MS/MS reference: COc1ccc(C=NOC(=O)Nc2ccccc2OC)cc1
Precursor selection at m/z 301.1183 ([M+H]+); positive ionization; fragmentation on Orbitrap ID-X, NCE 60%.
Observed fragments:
peaks = [(109.0519,100),(95.0488,65),(92.0254,35),(105.0444,12),(125.0593,12),(80.0491,12),(124.0754,11),(77.0383,11)]
